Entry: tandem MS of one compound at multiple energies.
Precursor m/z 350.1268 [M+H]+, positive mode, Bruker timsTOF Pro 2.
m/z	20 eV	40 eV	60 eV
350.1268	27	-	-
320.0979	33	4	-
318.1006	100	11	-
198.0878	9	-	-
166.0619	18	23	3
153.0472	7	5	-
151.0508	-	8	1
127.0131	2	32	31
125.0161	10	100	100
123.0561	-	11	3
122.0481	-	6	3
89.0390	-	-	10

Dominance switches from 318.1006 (C16H17ClN3O2+) to 125.0161 (C7H6Cl+) across the collision energy range.
What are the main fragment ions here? 318.1006 C16H17ClN3O2+, 166.0619 C7H8N3O2+, 125.0161 C7H6Cl+, 123.0561 C6H7N2O+. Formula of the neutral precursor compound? C17H20ClN3O3. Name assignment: N-[1-(3-chlorophenyl)propan-2-yl]-1-(2-methoxyethyl)-6-oxo-1,6-dihydropyridazine-3-carboxamide. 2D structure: COCCn1nc(C(=O)NC(C)Cc2cccc(Cl)c2)ccc1=O.
